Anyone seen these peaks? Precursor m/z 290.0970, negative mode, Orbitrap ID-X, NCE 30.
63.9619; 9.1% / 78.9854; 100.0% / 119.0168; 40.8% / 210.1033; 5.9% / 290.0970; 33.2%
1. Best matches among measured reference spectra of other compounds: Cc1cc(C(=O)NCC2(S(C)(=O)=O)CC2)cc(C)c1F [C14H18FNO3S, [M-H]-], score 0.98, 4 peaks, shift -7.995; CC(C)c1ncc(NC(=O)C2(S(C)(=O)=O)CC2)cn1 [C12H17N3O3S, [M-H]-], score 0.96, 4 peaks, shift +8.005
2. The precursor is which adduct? [M-H]-
3. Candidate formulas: C12H11F2N7 (-0.4 ppm), C14H17N3O2S (+0.4 ppm), C9H18ClN7S (+3.4 ppm), C11H15F2N3O4 (+4.2 ppm), C9H12F3N7O (-4.3 ppm); 18 CHNOPSFCl formulas within 5 ppm
4. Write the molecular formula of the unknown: C14H17N3O2S
5. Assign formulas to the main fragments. 210.1033 C13H12N3-, 119.0168 C4H7O2S-, 78.9854 CH3O2S-, 63.9619 O2S-
6. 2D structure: Cc1ccc2ncnc(NCC3(S(C)(=O)=O)CC3)c2c1
